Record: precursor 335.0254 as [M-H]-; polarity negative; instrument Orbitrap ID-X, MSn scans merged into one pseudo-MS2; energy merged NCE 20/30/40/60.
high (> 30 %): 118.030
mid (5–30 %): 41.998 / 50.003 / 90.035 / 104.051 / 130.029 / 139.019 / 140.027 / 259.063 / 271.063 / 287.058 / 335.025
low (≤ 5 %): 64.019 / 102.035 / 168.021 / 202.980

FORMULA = C15H13ClN2O3S
SMILES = Cc1ccc(NS(=O)(=O)Cc2noc3ccccc23)c(Cl)c1
